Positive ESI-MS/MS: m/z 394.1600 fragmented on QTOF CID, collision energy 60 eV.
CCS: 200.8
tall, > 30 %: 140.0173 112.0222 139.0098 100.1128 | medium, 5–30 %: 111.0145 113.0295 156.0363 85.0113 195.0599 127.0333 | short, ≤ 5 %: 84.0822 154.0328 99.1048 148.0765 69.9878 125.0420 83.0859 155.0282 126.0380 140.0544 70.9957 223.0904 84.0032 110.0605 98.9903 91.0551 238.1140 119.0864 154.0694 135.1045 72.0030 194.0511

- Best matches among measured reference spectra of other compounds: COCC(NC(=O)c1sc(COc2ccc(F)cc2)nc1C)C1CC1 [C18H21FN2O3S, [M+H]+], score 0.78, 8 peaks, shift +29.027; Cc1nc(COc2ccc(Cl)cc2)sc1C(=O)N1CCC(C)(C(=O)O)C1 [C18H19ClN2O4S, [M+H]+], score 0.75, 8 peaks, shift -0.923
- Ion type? [M+H]+
- Which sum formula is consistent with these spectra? C19H24FN3O3S
- Number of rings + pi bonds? 9
- Give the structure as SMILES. CCC(NC(=O)c1sc(COc2ccc(F)cc2)nc1C)(C(N)=O)C(C)C
- What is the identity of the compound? 2-ethyl-2-({2-[(4-fluorophenoxy)methyl]-4-methyl-1,3-thiazol-5-yl}formamido)-3-methylbutanamide
